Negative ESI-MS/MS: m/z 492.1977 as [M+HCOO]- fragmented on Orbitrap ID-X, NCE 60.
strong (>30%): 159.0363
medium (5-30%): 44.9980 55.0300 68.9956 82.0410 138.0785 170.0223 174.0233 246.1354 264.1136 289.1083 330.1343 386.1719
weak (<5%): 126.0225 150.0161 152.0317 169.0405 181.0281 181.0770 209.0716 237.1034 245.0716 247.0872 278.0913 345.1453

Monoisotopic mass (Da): 447.1994. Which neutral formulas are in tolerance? C21H24F3N7O (+0.1 ppm), C16H38N3O5PS2 (+1.0 ppm), C19H29N9S2 (+1.7 ppm), C15H34FN5O5S2 (+2.1 ppm), C15H35ClN5O6P (-4.1 ppm); 78 CHNOPSFCl formulas within 5 ppm. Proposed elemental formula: C21H24F3N7O. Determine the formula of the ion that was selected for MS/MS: C22H25F3N7O3-. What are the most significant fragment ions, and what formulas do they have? 386.1719 C21H20N7O-; 246.1354 C12H16N5O-; 170.0223 C8H3F3N-; 159.0363 C9H4FN2-; 138.0785 C5H8N5-. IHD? 12. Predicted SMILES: n1c(C)nc(NC2CCCC(C(=O)NCc3ccc(C#N)cc3C(F)(F)F)C2)nc1NC.
